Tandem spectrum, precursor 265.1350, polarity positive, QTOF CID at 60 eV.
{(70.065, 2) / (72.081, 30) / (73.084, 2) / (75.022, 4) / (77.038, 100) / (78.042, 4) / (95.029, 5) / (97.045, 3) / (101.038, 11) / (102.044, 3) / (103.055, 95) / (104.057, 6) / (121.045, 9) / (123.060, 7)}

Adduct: [M+H-NH3]+
Neutral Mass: 281.1540
Candidate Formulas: C14H20FN3O2 (+1.1 ppm), C17H19N3O (+5.2 ppm), C7H17F2N9O (+6.6 ppm); 13 CHNOPSFCl formulas within 10 ppm
Formula: C14H20FN3O2
Fragments: 123.060 C8H8F+, 121.045 C8H6F+, 101.038 C8H5+, 77.038 C6H5+, 72.081 C4H10N+
Rdbe: 6
Smiles: CC(C)(CNC(=O)NCCc1cccc(F)c1)C(N)=O
